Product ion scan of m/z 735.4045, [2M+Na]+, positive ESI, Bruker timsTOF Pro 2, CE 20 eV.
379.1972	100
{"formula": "C17H24N8O"}
